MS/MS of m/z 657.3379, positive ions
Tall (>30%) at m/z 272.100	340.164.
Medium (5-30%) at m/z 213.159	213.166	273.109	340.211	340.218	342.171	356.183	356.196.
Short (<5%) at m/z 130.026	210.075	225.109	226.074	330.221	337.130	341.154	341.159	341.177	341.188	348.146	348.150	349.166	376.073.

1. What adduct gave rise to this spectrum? [2M+Na]+
2. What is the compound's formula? C17H23N3O3
3. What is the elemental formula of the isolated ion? C34H46N6NaO6+
4. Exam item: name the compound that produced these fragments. (2R)-N-{[2-(cyclopentyloxy)pyridin-3-yl]methyl}-6-oxopiperidine-2-carboxamide
5. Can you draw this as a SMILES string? O=C1CCCC(C(=O)NCc2cccnc2OC2CCCC2)N1
6. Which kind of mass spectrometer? Bruker timsTOF Pro 2
7. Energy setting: 60 eV
8. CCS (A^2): 256.9
